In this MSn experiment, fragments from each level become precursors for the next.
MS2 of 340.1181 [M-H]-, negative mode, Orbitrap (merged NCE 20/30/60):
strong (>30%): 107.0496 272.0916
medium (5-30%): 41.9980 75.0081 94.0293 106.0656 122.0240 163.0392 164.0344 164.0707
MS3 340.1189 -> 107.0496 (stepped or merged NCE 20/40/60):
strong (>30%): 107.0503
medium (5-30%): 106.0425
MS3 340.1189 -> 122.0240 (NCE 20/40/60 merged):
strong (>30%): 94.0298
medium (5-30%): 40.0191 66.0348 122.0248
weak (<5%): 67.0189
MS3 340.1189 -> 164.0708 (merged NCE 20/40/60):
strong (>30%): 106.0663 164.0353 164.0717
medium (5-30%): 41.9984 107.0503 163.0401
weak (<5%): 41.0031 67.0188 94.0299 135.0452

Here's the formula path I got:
C19H18NO5- -(C12H11NO4)-> C7H7O-
C19H18NO5- -(C13H14O3)-> C6H4NO2-
C19H18NO5- -(C10H8O3)-> C9H10NO2-
1. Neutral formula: C19H19NO5
2. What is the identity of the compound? N-[2-(furan-2-yl)-2-(furan-3-yl)-2-hydroxyethyl]-2-(2-methylphenoxy)acetamide
3. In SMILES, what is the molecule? Cc1ccccc1OCC(=O)NCC(O)(c1ccoc1)c1ccco1
